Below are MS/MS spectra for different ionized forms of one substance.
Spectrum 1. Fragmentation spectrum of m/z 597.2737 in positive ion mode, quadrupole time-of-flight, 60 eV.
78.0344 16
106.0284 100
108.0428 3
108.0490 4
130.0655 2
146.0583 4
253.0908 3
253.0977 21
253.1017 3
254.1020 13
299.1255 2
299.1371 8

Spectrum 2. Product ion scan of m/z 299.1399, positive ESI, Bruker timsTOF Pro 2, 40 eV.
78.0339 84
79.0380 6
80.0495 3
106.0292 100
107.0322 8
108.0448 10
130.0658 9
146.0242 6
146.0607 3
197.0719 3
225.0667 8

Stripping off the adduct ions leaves 298.1332 from 597.2737 as [2M+H]+, 298.1326 from 299.1399 as [M+H]+.
formula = C17H18N2O3
fragments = from the [M+H]+ precursor, 225.0667 C13H9N2O2+; 130.0658 C9H8N+; 108.0448 C6H6NO+; 106.0292 C6H4NO+; 78.0339 C5H4N+
smiles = CCOC(=O)c1ccccc1N(CC)C(=O)c1cccnc1
